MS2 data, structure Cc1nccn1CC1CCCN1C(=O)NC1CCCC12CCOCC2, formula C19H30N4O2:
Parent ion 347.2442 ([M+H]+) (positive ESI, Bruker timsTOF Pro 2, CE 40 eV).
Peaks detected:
- big peaks (above 30% of base peak): 127.0873, 265.1919
- mid-size peaks (5-30%): 84.0819, 95.0867
